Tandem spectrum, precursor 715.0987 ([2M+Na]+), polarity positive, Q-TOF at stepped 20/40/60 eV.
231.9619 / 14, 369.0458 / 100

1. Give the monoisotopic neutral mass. 346.0558
2. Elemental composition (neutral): C15H14N4O2S2
3. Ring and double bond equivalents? 11
